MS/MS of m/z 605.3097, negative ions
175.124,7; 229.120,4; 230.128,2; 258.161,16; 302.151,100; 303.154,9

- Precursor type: [2M-H]-
- What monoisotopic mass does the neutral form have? 303.1583
- What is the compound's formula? C16H21N3O3
- Compound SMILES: O=C(NC1(C(=O)O)CC1)c1ccc(N2CCCCCC2)nc1
- Instrument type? Bruker timsTOF Pro 2
- Collision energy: stepped 20/40/60 eV
- CCS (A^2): 250.3
